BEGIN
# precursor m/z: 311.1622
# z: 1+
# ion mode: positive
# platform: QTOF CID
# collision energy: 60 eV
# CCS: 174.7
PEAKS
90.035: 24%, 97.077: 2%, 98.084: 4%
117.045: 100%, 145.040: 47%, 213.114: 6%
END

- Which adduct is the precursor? [M+H]+
- Elemental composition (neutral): C16H18N6O
- Major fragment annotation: 213.114 C12H13N4+; 145.040 C8H5N2O+; 117.045 C7H5N2+; 98.084 C5H10N2+
- RDBE: 11
- Detected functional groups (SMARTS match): amide, tertiary amine, pyridine, piperazine, imidazole
- SMILES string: CN1CCN(C(=O)c2ccn3cncc3c2)CC1c1ncc[nH]1
